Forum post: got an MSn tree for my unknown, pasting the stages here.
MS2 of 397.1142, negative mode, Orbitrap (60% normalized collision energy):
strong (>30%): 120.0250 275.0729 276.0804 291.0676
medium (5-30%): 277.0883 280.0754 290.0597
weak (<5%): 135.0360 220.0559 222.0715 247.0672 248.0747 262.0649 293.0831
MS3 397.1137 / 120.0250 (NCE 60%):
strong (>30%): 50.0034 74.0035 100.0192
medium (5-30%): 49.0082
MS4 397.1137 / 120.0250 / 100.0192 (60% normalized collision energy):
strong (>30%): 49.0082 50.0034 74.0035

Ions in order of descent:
C20H18FN4O2S-, minus C13H15N3O2S gives C7H3FN-, minus FH gives C7H2N-
Q: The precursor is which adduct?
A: [M-H]-
Q: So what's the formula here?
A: C20H19FN4O2S
Q: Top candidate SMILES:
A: CC(C)(C)S(=O)(=O)c1ccc2nccc(Nc3n[nH]c4ccc(F)cc34)c2c1
